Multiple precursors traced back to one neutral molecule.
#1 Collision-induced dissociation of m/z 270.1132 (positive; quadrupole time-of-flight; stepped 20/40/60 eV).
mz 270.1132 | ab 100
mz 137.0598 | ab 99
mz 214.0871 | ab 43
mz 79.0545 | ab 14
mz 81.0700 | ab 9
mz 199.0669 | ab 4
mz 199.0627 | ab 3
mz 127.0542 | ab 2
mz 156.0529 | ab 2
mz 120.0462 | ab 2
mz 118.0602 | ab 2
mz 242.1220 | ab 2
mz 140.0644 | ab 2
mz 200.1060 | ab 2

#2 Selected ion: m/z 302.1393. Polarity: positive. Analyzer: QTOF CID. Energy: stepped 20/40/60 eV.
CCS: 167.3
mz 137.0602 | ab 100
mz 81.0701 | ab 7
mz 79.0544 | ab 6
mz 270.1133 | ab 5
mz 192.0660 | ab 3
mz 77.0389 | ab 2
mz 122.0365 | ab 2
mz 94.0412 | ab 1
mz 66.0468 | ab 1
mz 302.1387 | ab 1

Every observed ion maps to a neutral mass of 301.1321 from 270.1132 as [M+H-CH3OH]+; 301.1320 from 302.1393 as [M+H]+.
Empirical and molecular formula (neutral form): C17H19NO4. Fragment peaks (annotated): from the [M+H-CH3OH]+ precursor, 214.0871 C13H12NO2+, 137.0598 C8H9O2+, 81.0700 C6H9+, 79.0545 C6H7+. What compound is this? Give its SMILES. N(C)(C(=O)c1cc(C)c(CC)o1)c1ccccc1C(=O)OC.
